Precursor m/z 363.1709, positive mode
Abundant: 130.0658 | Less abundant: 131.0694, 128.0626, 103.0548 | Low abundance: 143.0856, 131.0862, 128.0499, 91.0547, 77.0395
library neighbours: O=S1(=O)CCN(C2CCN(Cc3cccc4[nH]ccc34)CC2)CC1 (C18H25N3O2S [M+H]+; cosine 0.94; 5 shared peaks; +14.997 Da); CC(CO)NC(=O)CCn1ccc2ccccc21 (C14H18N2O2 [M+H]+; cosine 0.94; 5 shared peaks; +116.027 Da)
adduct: [M+H]+
formula: C22H22N2O3
fragments: 130.0658 C9H8N+; 128.0626 C10H8+; 103.0548 C8H7+; 91.0547 C7H7+; 77.0395 C6H5+
rdbe: 13
smiles: O=C(Cc1c[nH]c2ccccc12)N1CCC(C(=O)O)(c2ccccc2)CC1
instrument: Bruker timsTOF Pro 2
collision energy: 60 eV
ccs: 190.3
